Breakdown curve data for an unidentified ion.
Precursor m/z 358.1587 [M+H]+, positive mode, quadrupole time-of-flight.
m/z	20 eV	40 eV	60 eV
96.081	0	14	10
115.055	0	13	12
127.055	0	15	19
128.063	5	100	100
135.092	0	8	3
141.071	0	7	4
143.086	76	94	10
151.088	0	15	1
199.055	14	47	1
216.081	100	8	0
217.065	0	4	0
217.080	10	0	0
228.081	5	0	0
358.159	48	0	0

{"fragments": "143.086 C11H11+, 128.063 C10H8+, 127.055 C10H7+, 115.055 C9H7+", "formula": "C19H23N3O2S", "smiles": "C(NS(=O)(=O)c1cn2c(n1)CCCC2C)C1C2Cc3ccccc3C12"}
